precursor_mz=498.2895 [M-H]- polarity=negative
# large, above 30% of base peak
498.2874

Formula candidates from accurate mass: C26H45NO6S (0.0 ppm), C24H45ClF3N3S (-1.4 ppm), C26H43ClFN3O3 (-1.8 ppm), C21H39FN9O2P (+3.9 ppm); 52 CHNOPSFCl formulas within 5 ppm
Provide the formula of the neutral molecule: C26H45NO6S
Composition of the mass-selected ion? C26H44NO6S-
MS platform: Orbitrap ID-X
Which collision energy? NCE 20
